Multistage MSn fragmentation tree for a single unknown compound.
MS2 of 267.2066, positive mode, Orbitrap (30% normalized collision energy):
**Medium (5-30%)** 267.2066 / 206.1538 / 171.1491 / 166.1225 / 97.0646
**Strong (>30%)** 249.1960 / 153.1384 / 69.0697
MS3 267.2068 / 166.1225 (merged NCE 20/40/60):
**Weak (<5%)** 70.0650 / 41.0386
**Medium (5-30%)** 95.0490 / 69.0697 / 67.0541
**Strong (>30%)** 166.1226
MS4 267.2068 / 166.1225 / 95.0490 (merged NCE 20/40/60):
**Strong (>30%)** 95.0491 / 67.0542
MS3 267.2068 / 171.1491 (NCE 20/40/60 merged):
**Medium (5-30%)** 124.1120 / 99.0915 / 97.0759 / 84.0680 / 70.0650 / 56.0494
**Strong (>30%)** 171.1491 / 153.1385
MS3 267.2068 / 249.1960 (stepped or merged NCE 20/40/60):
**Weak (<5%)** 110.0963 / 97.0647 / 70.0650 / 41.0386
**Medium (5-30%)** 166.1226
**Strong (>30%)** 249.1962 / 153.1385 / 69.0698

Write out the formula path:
C15H27N2O2+, minus C5H11NO gives C10H16NO+, minus C4H9N gives C6H7O+
C15H27N2O2+, minus C6H8O gives C9H19N2O+
C15H27N2O2+, minus H2O gives C15H25N2O+
Adduct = [M+H]+
Formula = C15H26N2O2
Smiles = O=C(C1CCCC1)N1CCN(CC(O)C2CC2)CC1
